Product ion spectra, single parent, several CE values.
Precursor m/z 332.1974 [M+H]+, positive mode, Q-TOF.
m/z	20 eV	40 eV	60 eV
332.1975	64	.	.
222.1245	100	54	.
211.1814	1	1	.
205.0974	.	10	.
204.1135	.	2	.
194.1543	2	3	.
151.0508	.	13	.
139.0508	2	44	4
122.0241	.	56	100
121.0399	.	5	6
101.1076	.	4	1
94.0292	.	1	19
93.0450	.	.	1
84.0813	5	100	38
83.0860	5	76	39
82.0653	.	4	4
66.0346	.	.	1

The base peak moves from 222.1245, C11H16N3O2+, at the lowest energy to 122.0241, C6H4NO2+, at the highest.
Formula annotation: C18H25N3O3
Structure, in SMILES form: O=C(NC1CCN(C(=O)C2CCCCC2)CC1)c1cccnc1O
